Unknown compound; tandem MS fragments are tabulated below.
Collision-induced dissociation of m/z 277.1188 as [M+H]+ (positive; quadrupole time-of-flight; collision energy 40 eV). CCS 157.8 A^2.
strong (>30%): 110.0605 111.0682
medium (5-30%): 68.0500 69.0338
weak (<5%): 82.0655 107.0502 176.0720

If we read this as [M+H]+, the neutral should be 277.1188 - 1.0073 = 276.1115 Da.
Mass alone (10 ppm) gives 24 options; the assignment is C14H16N2O4, error +1.9 ppm, RDBE 8.
Major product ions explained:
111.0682 C6H9NO+, loss of C8H8NO3
110.0605 C6H8NO+, loss of C8H9NO3
68.0500 C4H6N+, loss of C10H11NO4
Fragment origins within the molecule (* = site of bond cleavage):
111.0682 *Cc1nc(C)c(C)o1
110.0605 *Cc1nc(C)c(C)o1
Structure: Cc1nc(COc2ccc(OCC(N)=O)cc2)oc1C (C14H16N2O4).
